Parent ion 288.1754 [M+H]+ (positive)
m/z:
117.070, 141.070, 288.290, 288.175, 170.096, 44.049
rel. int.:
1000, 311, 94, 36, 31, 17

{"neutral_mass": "287.1674", "candidate_formulas": "C8H20F3N7O (-0.1 ppm), C21H21N (+2.5 ppm), C13H22F5N (+3.1 ppm); 7 CHNOPSFCl formulas within 5 ppm", "formula": "C21H21N", "smiles": "CN(CC=Cc1ccccc1)Cc1cccc2ccccc12", "name": "Naftifine", "instrument": "Orbitrap ID-X", "collision_energy": "NCE 20"}
